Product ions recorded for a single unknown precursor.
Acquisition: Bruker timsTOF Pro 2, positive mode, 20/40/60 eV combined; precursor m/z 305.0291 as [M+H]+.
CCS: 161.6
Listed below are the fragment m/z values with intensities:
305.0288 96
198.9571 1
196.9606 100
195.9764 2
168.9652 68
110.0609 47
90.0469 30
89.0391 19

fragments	196.9606 C8H6BrO+; 168.9652 C7H6Br+; 90.0469 C7H6+
formula	C14H13BrN2O
groups	amide; benzene ring; pyridine; aryl bromide
smiles	Cc1cc(NC(=O)c2cccc(C)c2Br)ccn1
